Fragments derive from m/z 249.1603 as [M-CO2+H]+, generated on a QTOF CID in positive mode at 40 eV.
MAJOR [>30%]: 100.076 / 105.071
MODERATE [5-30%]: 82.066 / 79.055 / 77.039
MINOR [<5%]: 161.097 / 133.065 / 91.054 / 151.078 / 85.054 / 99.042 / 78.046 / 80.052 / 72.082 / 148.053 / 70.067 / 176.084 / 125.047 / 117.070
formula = C15H20N2O4
smiles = CN(C(=O)NCc1ccc(C(=O)O)cc1)C1CCOCC1
name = 4-({[methyl(oxan-4-yl)carbamoyl]amino}methyl)benzoic acid
